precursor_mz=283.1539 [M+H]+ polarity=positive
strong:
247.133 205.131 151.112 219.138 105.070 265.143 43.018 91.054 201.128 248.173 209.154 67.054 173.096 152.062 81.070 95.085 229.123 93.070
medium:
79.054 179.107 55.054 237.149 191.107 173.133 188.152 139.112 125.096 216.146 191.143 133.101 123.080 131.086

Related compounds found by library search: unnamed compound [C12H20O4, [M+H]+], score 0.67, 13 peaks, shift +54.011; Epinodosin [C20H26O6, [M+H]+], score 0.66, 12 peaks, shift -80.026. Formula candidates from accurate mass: C15H22O5 (-0.4 ppm), C11H18F4N4 (-0.5 ppm), C16H23FOS (+4.5 ppm); 10 CHNOPSFCl formulas within 5 ppm. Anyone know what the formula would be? C15H22O5. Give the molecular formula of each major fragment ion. 265.143 C15H21O4+; 247.133 C15H19O3+; 219.138 C14H19O2+; 151.112 C10H15O+; 105.070 C8H9+. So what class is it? Lipids and lipid-like molecules > Prenol lipids > Terpene lactones. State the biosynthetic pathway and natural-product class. Terpenoids / Sesquiterpenoids / Arteminisin. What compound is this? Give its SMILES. O1OC2(C)CCC3C(C)CCC4C(C)C(=O)OC(O2)C134. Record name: artemisinin. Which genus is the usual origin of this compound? Artemisia. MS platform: Orbitrap ID-X, MSn scans merged into one pseudo-MS2. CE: NCE 15/20/40/60 merged.
